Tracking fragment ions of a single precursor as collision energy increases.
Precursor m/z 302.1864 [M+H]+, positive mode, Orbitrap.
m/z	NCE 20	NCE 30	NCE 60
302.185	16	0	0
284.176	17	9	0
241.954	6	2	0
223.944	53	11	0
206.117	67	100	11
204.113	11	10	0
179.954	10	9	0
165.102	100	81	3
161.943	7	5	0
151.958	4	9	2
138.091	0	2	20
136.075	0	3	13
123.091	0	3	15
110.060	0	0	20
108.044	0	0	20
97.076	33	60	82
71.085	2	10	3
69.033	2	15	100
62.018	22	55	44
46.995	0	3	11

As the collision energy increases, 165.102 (C9H13N2O+) gives way to 69.033 (C4H5O+) as the dominant ion.
FRAGMENTS: 284.176 C17H22N3O+; 206.117 C12H16NO2+; 165.102 C9H13N2O+; 138.091 C8H12NO+; 136.075 C8H10NO+; 123.091 C7H11N2+; 110.060 C6H8NO+; 108.044 C6H6NO+
FORMULA: C17H23N3O2
SMILES: CCOc1ccc(NC(=O)CC(C)n2nc(C)cc2C)cc1
